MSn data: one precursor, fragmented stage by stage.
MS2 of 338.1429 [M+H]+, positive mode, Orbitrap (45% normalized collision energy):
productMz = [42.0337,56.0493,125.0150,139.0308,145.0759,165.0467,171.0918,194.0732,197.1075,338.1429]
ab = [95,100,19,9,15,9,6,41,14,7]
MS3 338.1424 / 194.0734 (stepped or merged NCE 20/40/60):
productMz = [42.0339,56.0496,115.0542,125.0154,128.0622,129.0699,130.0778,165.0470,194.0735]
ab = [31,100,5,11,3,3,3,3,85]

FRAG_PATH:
C20H21ClN3+, minus C9H8N2 gives C11H13ClN+
{"formula": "C20H20ClN3", "class": "Benzenoids > Benzene and substituted derivatives > Diphenylmethanes", "smiles": "Clc1ccc(C2(c3ccc(-c4cn[nH]c4)cc3)CCNCC2)cc1"}
